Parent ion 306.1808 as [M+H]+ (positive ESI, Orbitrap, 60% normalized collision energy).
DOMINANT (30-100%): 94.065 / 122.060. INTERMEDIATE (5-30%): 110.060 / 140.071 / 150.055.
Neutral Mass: 305.1739
Candidate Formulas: C16H23N3O3 (-1.4 ppm), C11H24ClN7O (+1.4 ppm), C10H24N7O2P (+2.0 ppm), C11H23F4N3O2 (+2.9 ppm), C9H20FN9O2 (+3.7 ppm); 8 CHNOPSFCl formulas within 5 ppm
Formula: C16H23N3O3
Precursor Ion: C16H24N3O3+
Fragments: 150.055 C8H8NO2+, 140.071 C7H10NO2+, 122.060 C7H8NO+, 110.060 C6H8NO+, 94.065 C6H8N+
Smiles: Cc1ccn(CC(=O)N2CCNC(=O)C2CC(C)C)c(=O)c1
